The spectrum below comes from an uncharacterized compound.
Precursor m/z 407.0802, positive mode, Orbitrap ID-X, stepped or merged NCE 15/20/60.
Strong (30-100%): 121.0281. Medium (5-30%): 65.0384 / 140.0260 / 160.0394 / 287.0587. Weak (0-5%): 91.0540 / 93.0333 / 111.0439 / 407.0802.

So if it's [M+H]+, the molecule itself is 407.0802 - 1.0073 = 406.0729 Da.
Of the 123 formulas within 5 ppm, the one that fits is C22H15ClN2O4 (+2.2 ppm, RDBE 16).
Top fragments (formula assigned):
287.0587 C15H12ClN2O2+, loss of C7H4O2
160.0394 C9H6NO2+, loss of C13H10ClNO2
140.0260 C7H7ClN+, loss of C15H9NO4
121.0281 C7H5O2+, loss of C15H11ClN2O2
65.0384 C5H5+, loss of C17H11ClN2O4
The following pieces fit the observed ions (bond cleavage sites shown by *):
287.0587 *Nc1ccc(Cl)cc1CN1C(=O)c2ccccc2C1=O
160.0394 *CN1C(=O)c2ccccc2C1=O
140.0260 *Cc1cc(Cl)ccc1N*
121.0281 *C(=O)c1ccccc1O
What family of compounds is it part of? Benzenoids > Benzene and substituted derivatives > Anilides
Record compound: CPPHA [C22H15ClN2O4] O=C(Nc1ccc(Cl)cc1CN1C(=O)c2ccccc2C1=O)c1ccccc1O
